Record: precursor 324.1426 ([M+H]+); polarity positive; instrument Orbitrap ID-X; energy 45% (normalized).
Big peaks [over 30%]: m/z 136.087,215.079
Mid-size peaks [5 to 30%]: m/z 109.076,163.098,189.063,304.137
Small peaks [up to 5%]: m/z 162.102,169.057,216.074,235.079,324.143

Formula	C15H16F3N5
Fragments	304.137 C15H16F2N5+; 215.079 C10H10F3N2+; 136.087 C7H10N3+
Smiles	Cc1cncnc1N1CCN(c2ccc(C(F)(F)F)cn2)CC1
